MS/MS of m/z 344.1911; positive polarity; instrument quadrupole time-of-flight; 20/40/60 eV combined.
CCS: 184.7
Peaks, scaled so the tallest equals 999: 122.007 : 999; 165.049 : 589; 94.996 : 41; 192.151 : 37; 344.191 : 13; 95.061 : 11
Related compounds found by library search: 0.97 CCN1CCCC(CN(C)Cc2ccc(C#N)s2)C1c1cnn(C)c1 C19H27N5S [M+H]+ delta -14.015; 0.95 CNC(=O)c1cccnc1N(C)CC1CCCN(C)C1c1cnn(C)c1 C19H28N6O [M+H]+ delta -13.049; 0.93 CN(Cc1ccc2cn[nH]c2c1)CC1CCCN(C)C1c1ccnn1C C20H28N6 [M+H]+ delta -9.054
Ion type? [M+H]+
Which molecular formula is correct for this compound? C18H25N5S
Key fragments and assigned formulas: 192.151 C11H18N3+; 165.049 C8H9N2S+; 122.007 C6H4NS+; 94.996 C5H3S+
Enter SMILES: CN(Cc1ccc(C#N)s1)CC1CCCN(C)C1c1cnn(C)c1
